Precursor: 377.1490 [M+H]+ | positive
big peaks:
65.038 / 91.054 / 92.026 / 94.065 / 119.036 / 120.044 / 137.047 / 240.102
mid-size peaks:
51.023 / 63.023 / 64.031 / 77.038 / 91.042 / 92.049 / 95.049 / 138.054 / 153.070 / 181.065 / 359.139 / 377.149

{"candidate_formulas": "C22H20N2O4 (-1.6 ppm), C16H25ClN2O6 (+4.3 ppm), C20H19F3N2O2 (+4.9 ppm); 56 CHNOPSFCl formulas within 5 ppm", "formula": "C22H20N2O4", "rdbe": "14", "groups": "carboxylic acid; methoxy; aniline nitrogen; benzene ring", "smiles": "N(N=Cc1ccc(OCc2ccccc2)c(OC)c1)c1ccccc1C(=O)O", "instrument": "Orbitrap ID-X, MSn scans merged into one pseudo-MS2", "collision_energy": "merged NCE 20/30/40/60"}
